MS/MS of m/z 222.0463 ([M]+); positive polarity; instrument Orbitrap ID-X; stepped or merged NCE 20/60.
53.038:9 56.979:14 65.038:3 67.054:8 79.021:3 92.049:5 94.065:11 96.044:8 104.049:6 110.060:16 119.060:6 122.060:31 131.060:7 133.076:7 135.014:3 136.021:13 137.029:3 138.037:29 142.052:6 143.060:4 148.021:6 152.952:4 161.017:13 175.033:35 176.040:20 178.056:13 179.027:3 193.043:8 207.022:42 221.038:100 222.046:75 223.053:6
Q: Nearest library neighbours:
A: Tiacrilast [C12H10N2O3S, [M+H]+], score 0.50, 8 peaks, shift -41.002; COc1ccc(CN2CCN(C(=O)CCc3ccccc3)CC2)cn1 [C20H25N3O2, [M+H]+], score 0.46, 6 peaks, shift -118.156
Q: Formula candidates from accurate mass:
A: C8H4F2N6 (+1.3 ppm), C10H10N2O2S (+2.5 ppm), C7H11FN2O3S (-2.7 ppm), C8H15O3PS (-5.0 ppm); 8 CHNOPSFCl formulas within 5 ppm
Q: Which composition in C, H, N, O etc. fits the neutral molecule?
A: C10H10N2O2S
Q: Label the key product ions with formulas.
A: 221.038 C10H9N2O2S+, 207.022 C9H7N2O2S+, 176.040 C9H8N2S+, 175.033 C9H7N2S+, 161.017 C8H5N2S+
Q: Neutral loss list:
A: CH3 (a methyl radical) to 207.022; CH2O2 (formic acid (or H2O + CO)) to 176.040
Q: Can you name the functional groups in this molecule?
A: carboxylic acid, thiazole
Q: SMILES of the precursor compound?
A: Cc1ccc(-c2nc(C(=O)O)cs2)n1C
Q: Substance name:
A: 2-(1,5-dimethyl-1H-pyrrol-2-yl)-1,3-thiazole-4-carboxylic acid
